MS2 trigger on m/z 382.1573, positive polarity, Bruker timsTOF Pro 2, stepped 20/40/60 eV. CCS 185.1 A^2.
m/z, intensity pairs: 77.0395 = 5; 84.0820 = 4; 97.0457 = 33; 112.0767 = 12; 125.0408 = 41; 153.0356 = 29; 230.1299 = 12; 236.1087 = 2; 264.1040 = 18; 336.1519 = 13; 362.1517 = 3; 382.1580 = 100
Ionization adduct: [M+H]+. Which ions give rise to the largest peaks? 336.1519 C20H19FN3O+; 153.0356 C8H6FO2+; 125.0408 C7H6FO+; 112.0767 C6H10NO+; 97.0457 C6H6F+. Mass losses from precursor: CH2O2 (formic acid (or H2O + CO)) to 336.1519. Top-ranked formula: C21H20FN3O3. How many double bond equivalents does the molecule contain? 13. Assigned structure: OC(=O)C(c1ccc(F)cc1)N1CCC(c2nc(-c3ccccc3)no2)CC1. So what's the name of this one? 2-(4-fluorophenyl)-2-[4-(3-phenyl-1,2,4-oxadiazol-5-yl)piperidin-1-yl]acetic acid.
